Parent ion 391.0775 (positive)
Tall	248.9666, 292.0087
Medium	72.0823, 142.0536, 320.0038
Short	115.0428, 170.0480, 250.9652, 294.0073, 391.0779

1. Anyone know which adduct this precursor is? [M+H]+
2. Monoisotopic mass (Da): 390.0691
3. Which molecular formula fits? C17H19BrN4O2
4. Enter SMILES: CC(NC(=O)c1ccn(-c2cccc(Br)c2)n1)C(=O)N1CCCC1
5. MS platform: Bruker timsTOF Pro 2
6. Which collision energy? 20/40/60 eV combined
7. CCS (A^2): 191.4
